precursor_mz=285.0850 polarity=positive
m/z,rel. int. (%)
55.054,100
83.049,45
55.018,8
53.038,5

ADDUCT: [M+H]+
FORMULA: C13H11F3N2O2
PRECURSOR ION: C13H12F3N2O2+
FRAGMENTS: 55.054 C4H7+; 53.038 C4H5+
SMILES: CC1CC1c1nc(-c2ccccc2OC(F)(F)F)no1
INSTRUMENT: Orbitrap ID-X
COLLISION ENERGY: NCE 60%
